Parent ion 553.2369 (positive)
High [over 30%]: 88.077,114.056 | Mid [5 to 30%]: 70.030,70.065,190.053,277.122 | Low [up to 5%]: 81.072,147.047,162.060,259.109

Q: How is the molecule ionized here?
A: [2M+H]+
Q: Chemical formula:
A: C11H20N2O4S
Q: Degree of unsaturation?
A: 3
Q: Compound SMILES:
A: O=C(NCC1CCCCS1(=O)=O)N1CCOCC1
Q: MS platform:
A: Bruker timsTOF Pro 2
Q: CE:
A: 60 eV
Q: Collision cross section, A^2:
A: 220.8
